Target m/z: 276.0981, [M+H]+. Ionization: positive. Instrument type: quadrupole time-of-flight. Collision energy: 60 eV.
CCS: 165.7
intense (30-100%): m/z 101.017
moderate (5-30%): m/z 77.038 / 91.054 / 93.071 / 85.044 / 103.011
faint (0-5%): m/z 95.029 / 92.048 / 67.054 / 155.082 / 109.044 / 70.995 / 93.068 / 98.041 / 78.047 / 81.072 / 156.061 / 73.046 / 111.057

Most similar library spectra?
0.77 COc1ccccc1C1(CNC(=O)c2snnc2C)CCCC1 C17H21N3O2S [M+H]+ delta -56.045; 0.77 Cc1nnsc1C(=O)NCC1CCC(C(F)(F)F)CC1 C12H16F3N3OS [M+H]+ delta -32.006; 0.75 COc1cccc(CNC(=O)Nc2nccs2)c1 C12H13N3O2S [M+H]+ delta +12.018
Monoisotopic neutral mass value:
275.0904
Suggest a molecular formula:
C11H15F2N3OS
Assigned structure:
c1(C)nnsc1C(=O)NCC1CCC(F)(F)CC1
